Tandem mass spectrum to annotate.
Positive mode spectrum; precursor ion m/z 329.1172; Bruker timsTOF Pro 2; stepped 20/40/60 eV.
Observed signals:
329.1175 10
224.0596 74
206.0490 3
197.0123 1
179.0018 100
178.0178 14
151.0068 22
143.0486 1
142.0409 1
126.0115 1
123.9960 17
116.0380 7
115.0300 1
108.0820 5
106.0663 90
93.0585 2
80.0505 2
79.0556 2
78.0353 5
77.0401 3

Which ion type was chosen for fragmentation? [M+H]+
Which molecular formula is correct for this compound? C17H17ClN4O
Which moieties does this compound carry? amide, pyridine, pyrazole, aryl chloride
SMILES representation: CCN(C(=O)c1cc2cc(Cl)ccn2n1)C(C)c1cccnc1
